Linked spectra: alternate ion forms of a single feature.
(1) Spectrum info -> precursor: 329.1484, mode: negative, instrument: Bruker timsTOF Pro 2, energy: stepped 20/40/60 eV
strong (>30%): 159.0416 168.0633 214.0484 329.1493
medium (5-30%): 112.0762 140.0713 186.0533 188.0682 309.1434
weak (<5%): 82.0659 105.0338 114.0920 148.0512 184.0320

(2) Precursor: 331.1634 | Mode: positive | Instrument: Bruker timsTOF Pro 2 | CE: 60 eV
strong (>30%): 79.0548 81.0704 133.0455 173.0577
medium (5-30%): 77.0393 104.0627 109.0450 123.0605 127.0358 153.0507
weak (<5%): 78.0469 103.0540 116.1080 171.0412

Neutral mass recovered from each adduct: 330.1557 from 329.1484 as [M-H]-, 330.1561 from 331.1634 as [M+H]+.
formula: C16H21F3N2O2
fragments: from the [M+H]+ precursor, 173.0577 C9H8F3+; 153.0507 C9H7F2+; 127.0358 C7H5F2+; 123.0605 C8H8F+; 81.0704 C6H9+
smiles: Cc1cc(C(F)(F)F)ccc1CNC(=O)NC1CCC(CO)C1
name: 3-[(1S,3R)-3-(hydroxymethyl)cyclopentyl]-1-{[2-methyl-4-(trifluoromethyl)phenyl]methyl}urea
